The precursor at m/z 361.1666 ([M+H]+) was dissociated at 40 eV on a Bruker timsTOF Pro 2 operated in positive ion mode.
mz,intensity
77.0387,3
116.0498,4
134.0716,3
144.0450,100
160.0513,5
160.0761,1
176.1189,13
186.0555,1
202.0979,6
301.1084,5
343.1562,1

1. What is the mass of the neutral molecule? 360.1586
2. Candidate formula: C21H20N4O2
3. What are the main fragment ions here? 202.0979 C11H12N3O+, 176.1189 C10H14N3+, 144.0450 C9H6NO+
4. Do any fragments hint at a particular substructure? 77.0387 = phenyl
5. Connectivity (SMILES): CCCn1c(NC(=O)c2c(-c3ccccc3)noc2C)nc2ccccc21
